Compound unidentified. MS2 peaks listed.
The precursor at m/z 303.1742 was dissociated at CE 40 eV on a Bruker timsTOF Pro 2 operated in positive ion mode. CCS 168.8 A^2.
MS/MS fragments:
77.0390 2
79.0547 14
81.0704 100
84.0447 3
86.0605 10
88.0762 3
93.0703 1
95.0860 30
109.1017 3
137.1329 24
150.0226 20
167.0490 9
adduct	[M+H]+
formula	C14H26N2O3S
smiles	CC1(C)C2CCC1(C)C(NS(=O)(=O)N1CCOCC1)C2
name	N-{1,7,7-trimethylbicyclo[2.2.1]heptan-2-yl}morpholine-4-sulfonamide
